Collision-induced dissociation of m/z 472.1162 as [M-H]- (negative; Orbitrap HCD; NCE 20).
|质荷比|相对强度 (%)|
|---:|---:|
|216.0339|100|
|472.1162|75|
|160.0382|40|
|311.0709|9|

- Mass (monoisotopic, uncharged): 473.1232
- what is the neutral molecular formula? C20H22F3N3O5S
- Number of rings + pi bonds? 10
- Structure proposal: CCOC(=O)c1cc(S(=O)(=O)N2CCCC2C(=O)Nc2cccc(C(F)(F)F)c2)cn1C
- Putative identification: ETHYL 1-METHYL-4-[(2-{[3-(TRIFLUOROMETHYL)PHENYL]CARBAMOYL}PYRROLIDIN-1-YL)SULFONYL]-1H-PYRROLE-2-CARBOXYLATE
